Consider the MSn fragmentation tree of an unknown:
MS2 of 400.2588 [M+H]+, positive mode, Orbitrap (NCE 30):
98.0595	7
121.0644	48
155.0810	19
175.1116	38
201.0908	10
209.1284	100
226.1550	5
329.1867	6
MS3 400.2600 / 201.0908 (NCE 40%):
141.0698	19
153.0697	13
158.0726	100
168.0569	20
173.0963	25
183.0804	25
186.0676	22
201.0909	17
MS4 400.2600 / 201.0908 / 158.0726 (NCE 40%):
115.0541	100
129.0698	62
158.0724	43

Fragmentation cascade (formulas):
C23H34N3O3+, minus C10H21N3O gives C13H13O2+, minus C2H3O gives C11H10O+
1. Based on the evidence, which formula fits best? C23H33N3O3
2. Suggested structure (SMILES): COc1cccc(CC(NC(=O)C2CCCN(C(=O)N3CCCC3)C2)C2CC2)c1
